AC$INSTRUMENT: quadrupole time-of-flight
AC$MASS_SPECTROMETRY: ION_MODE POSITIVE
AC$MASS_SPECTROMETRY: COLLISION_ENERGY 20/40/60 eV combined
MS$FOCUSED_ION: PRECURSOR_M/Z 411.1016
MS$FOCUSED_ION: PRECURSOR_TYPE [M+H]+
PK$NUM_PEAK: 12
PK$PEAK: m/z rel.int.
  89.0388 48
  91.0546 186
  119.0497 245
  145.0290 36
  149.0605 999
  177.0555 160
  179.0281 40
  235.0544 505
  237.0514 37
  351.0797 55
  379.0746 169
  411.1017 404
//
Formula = C21H18N2O5S
Name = methyl 2-(2-{[4-(2,3-dihydro-1,4-benzodioxin-6-yl)-1,3-thiazol-2-yl]carbamoyl}phenyl)acetate
Smiles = c1sc(NC(=O)c2ccccc2CC(=O)OC)nc1-c1ccc2c(c1)OCCO2
